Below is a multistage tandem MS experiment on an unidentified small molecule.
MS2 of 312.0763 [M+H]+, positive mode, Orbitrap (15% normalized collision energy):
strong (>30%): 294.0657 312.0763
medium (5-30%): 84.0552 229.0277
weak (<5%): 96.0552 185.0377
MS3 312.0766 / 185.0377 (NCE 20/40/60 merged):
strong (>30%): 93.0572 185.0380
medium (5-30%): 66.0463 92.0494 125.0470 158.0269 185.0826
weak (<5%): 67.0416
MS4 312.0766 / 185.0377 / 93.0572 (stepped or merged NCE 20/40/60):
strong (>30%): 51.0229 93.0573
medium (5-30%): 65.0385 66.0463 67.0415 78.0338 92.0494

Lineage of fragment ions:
C11H14N5O4S+, minus C4H5N3O2 gives C7H9N2O2S+, minus CH2NO2S gives C6H7N+
{"formula": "C11H13N5O4S", "smiles": "Cc1ncc(S(=O)(=O)NCc2nncn2C)cc1C(=O)O"}
